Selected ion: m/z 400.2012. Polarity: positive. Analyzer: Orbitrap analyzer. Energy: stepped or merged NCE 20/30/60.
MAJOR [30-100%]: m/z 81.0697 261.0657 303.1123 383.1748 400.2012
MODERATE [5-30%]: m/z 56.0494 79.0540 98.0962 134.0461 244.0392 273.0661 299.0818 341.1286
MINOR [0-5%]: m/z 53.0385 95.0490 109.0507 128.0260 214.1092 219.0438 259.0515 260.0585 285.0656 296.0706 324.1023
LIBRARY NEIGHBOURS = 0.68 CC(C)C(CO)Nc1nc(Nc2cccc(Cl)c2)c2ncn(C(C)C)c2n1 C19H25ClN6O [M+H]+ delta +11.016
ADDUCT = [M+H]+
CANDIDATE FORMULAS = C20H26ClN7 (+0.3 ppm), C10H26F5N9S (-3.2 ppm), C16H32F2N3O2PS (+4.6 ppm); 42 CHNOPSFCl formulas within 5 ppm
FORMULA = C20H26ClN7
FRAGMENTS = 383.1748 C20H24ClN6+; 261.0657 C11H10ClN6+; 81.0697 C6H9+
RDBE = 11
SMILES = CC(C)n1cnc2c(Nc3cccc(Cl)c3)nc(NC3CCCCC3N)nc21
